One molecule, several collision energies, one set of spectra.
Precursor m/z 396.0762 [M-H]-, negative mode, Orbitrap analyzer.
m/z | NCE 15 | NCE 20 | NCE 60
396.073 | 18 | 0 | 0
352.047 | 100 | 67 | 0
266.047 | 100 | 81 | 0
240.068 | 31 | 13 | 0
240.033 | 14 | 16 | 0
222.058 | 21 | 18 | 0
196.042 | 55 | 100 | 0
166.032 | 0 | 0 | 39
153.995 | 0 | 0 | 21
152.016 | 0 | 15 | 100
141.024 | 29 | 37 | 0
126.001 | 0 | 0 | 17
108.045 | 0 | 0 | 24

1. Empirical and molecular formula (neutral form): C17H19NO8S
2. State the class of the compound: Carboxylic acids and derivatives / Amino acids, peptides, and analogues
3. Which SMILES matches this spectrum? Cc1oc(=O)oc1COC(=O)C1=C(C2CCCO2)SC2C(C(C)O)C(=O)N12
